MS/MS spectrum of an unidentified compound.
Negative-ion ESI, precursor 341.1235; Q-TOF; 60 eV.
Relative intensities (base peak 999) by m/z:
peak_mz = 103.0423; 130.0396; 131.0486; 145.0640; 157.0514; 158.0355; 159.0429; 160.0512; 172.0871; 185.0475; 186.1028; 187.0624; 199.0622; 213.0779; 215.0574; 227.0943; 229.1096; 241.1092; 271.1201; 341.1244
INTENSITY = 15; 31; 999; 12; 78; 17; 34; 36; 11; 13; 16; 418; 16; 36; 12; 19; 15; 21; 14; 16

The [M-H]- assignment implies a neutral mass of 341.1235 + 1.0073 = 342.1308 Da.
Mass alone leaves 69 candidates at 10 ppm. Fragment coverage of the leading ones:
C15H17F3N4O2 +1.2 ppm, 100%
C10H15FN10O3 -1.4 ppm, 100%
C13H14N10O2 +1.9 ppm, 100%
C11H19N8O3P -2.9 ppm, 100%
C18H16F2N4O +4.6 ppm, 100%
The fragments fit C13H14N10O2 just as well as C15H17F3N4O2, but the true formula is C15H17F3N4O2 (+1.2 ppm, RDBE 8).
Fragment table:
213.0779 C11H9N4O-, loss of C4H7F3O
187.0624 C9H7N4O-, loss of C6H9F3O
160.0512 C8H6N3O-, loss of C7H10F3NO
157.0514 C8H5N4-, loss of C7H11F3O2
130.0396 C7H4N3-, loss of C8H12F3NO2
Possible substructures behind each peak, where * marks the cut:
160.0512 *C(=O)c1cnc2n[nH]c(C)c2c1
130.0396 *c1cnc2n[nH]c(C)c2c1
The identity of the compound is Cc1[nH]nc2ncc(C(=O)N3CC(C(F)(F)F)OC(C)(C)C3)cc12, formula C15H17F3N4O2.
